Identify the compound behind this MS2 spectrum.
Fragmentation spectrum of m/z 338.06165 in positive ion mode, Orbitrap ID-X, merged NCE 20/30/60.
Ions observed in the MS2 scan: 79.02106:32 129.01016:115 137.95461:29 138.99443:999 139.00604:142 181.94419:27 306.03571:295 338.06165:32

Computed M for [M+H]+: 338.06165 - 1.0073 = 337.0544
How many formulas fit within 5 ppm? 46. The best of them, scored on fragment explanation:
C16H16ClNO3S +1.3 ppm, 98%
C12H17FNO5PS -1.6 ppm, 98%
C13H17ClFNO4S -2.1 ppm, 100%
C10H17ClN5O2PS +4.3 ppm, 98%
Tie-break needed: C16H16ClNO3S = C13H17ClFNO4S on fragment coverage. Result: C16H16ClNO3S (+1.3 ppm, RDBE 9).
Annotated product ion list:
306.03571 C15H13ClNO2S+, loss of methanol (CH4O)
138.99443 C7H4ClO+, loss of C9H13NO2S
Here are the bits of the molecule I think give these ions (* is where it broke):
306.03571 *C(=O)c1c(NC(=O)c2ccc(Cl)cc2)sc(C)c1CC
138.99443 *C(=O)c1ccc(Cl)cc1
Output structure CCc1c(C)sc(NC(=O)c2ccc(Cl)cc2)c1C(=O)OC, formula C16H16ClNO3S.
